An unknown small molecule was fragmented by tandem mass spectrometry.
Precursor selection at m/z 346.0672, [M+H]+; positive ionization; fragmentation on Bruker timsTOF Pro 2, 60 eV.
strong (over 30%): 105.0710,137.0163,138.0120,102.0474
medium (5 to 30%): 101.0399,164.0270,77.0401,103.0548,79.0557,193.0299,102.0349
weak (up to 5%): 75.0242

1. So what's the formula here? C18H16ClNO2S
2. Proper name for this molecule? 2-(2-chlorophenyl)-4-{[(3-methylphenyl)methanesulfinyl]methyl}-1,3-oxazole
3. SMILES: Cc1cccc(CS(=O)Cc2coc(-c3ccccc3Cl)n2)c1
